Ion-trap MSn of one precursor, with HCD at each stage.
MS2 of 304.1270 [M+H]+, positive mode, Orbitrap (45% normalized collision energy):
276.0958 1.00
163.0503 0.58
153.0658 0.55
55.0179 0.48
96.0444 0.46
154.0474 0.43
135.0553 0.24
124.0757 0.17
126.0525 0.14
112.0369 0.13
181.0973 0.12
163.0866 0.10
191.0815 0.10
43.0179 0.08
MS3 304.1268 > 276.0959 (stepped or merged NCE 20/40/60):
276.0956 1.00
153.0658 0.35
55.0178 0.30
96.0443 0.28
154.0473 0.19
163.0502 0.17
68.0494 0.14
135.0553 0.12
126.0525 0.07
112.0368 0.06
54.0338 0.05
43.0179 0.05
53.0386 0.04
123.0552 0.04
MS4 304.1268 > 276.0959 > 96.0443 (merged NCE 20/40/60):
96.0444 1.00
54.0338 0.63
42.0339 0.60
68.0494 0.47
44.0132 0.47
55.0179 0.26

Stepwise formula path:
C13H17F3N3O2+ -(C2H4)-> C11H13F3N3O2+
Formula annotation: C13H16F3N3O2. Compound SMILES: CN(CC(F)(F)F)C(=O)Cn1cnc(C2CCC2)cc1=O.
